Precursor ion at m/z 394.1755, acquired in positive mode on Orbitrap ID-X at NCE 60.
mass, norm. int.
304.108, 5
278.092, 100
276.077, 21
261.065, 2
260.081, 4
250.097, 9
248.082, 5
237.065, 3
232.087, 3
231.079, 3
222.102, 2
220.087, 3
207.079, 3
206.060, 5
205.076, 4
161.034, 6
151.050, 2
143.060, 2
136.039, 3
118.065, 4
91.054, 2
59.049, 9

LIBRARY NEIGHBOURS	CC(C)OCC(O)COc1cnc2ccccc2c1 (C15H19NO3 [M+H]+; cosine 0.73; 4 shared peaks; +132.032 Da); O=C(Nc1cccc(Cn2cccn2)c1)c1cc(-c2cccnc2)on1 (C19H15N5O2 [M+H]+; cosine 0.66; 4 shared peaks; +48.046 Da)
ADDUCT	[M+H]+
CANDIDATE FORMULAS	C12H29FN3O8P (+1.5 ppm), C22H23N3O4 (-1.6 ppm), C14H25ClFN7O3 (-2.3 ppm), C16H29Cl2N5O2 (-4.1 ppm); 46 CHNOPSFCl formulas within 5 ppm
FORMULA	C22H23N3O4
SMILES	C#Cc1cccc(Nc2ncnc3cc(OCCOC)c(OCCOC)cc23)c1
NAME	Erlotinib
